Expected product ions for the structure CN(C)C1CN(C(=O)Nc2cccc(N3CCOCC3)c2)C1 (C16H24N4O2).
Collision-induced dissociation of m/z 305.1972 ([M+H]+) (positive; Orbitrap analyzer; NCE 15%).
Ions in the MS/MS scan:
'58.065' '20' "C3H8N+"
'72.081' '5' "C4H10N+"
'84.081' '5' "C5H10N+"
'101.107' '100' "C5H13N2+"
'127.087' '5' "C6H11N2O+"
'205.097' '11' "C11H13N2O2+"
'305.198' '25' "C16H25N4O2+"
